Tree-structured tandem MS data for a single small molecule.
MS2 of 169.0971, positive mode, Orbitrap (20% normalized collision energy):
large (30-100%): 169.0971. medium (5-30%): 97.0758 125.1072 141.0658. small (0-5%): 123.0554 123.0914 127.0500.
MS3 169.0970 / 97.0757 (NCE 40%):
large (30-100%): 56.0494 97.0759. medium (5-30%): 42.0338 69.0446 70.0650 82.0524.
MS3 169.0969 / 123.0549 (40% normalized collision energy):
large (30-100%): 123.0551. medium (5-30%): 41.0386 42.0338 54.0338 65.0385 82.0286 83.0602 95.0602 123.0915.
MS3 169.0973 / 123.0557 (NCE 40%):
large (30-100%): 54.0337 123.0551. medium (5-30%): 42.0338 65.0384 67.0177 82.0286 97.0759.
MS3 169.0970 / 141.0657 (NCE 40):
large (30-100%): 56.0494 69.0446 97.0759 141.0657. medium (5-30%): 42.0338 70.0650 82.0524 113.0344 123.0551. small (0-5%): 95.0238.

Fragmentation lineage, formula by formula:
C8H13N2O2+, minus C3H4O2 gives C5H9N2+
C8H13N2O2+, minus C2H6O gives C6H7N2O+
C8H13N2O2+, minus C2H6O gives C6H7N2O+
C8H13N2O2+, minus C2H4 gives C6H9N2O2+
Which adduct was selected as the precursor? [M+H]+. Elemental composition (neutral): C8H12N2O2. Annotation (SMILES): CCn1nc(C)c(C(=O)O)c1C.
